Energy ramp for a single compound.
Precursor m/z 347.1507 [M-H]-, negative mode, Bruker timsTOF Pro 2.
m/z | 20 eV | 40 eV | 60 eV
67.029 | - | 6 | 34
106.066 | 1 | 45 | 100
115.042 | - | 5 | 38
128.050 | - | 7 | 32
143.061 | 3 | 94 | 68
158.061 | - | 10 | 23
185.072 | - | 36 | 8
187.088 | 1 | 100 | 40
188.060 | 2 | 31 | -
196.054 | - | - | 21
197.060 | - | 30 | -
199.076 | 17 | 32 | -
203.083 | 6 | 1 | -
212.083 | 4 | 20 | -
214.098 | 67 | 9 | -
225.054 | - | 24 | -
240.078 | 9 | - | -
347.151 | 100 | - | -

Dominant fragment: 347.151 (C20H19N4O2-) at low energy, 106.066 (C7H8N-) at high energy.
{"fragments": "225.054 C12H7N3O2-; 214.098 C12H12N3O-; 212.083 C12H10N3O-; 188.060 C10H8N2O2-; 187.088 C11H11N2O-; 185.072 C11H9N2O-; 158.061 C10H8NO-; 143.061 C9H7N2-", "formula": "C20H20N4O2", "smiles": "Cc1ccc(NC(=O)CN(C)C(=O)c2cccc(-n3cccn3)c2)cc1"}
